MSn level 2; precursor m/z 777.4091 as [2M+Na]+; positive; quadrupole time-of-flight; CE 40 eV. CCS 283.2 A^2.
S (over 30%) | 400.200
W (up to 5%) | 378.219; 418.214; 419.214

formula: C23H27N3O2
precursor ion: C46H54N6NaO4+
fragments: 400.200 C23H27N3NaO2+
